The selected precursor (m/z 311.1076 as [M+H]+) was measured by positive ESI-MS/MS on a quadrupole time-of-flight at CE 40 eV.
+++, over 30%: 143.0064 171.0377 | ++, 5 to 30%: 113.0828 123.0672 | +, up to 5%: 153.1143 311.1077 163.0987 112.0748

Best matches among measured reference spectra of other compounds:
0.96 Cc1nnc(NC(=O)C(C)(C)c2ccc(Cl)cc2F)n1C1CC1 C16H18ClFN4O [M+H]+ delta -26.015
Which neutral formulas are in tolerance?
C14H16ClFN4O (+2.1 ppm), C13H21Cl2FN2O (-3.8 ppm), C11H22N2O4S2 (-5.7 ppm), C17H15ClN4 (+5.8 ppm), C9H18F4N2O3S (+9.3 ppm); 53 CHNOPSFCl formulas within 10 ppm
Which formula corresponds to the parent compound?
C14H16ClFN4O
For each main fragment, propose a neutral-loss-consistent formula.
171.0377 C9H9ClF+; 113.0828 C4H9N4+
Structure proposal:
Cc1nc(NC(=O)C(C)(C)c2ccc(Cl)cc2F)nn1C
Name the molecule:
2-(4-chloro-2-fluorophenyl)-N-(1,5-dimethyl-1H-1,2,4-triazol-3-yl)-2-methylpropanamide
